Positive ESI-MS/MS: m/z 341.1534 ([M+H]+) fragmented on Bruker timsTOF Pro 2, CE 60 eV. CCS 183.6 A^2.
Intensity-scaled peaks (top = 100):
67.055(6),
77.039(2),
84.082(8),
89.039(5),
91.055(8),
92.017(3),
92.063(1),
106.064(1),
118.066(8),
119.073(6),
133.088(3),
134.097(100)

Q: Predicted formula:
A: C16H24N2O4S
Q: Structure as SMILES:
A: COCC1CCC1NC(=O)Cc1ccc(S(=O)(=O)N(C)C)cc1
